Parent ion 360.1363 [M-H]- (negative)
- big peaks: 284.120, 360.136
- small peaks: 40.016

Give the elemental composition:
C18H20FN3O4
Structural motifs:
carboxylic acid, amide, methoxy, benzene ring, piperidine, pyrazole, aryl fluoride
Structure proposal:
COCC1(C(=O)O)CCN(C(=O)c2cc(-c3ccc(F)cc3)n[nH]2)CC1
Instrument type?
Orbitrap ID-X
CE:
20% (normalized)
